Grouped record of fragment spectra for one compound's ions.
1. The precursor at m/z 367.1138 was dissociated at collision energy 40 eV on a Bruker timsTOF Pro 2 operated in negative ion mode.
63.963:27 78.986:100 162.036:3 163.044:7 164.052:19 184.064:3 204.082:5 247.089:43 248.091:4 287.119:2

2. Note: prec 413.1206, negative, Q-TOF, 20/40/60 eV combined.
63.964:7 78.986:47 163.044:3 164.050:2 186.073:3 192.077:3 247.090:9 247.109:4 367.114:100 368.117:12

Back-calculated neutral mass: 368.1211 from 367.1138 as [M-H]-, 368.1224 from 413.1206 as [M+HCOO]-.
{"formula": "C17H21FN2O4S", "fragments": "from the [M+HCOO]- precursor, 367.114 C17H20FN2O4S-; 247.090 C13H12FN2O2-; 78.986 CH3O2S-; 63.964 O2S-", "smiles": "CC(CS(C)(=O)=O)N(C(=O)c1cc2c(cc1F)NC(=O)CC2)C1CC1"}
